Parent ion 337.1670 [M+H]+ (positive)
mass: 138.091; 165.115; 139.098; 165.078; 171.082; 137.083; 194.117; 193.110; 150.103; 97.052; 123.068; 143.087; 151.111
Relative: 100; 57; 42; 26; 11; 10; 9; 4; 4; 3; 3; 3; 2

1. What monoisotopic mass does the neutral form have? 336.1586
2. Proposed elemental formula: C19H20N4O2
3. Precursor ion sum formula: C19H21N4O2+
4. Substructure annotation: amide; benzene ring
5. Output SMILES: n1nc(NC(=O)C(C)Oc2cccc3ccccc23)n2c1CCCC2
6. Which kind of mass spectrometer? Bruker timsTOF Pro 2
7. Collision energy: 40 eV
8. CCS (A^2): 175.7
